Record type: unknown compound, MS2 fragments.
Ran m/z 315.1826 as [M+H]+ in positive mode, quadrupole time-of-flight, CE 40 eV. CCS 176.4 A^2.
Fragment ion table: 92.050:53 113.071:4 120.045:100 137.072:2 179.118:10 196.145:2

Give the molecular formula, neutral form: C17H22N4O2
Structure, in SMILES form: c1cncc(C(=O)NC2CCC(Cc3nnc(CC)o3)C2)c1C
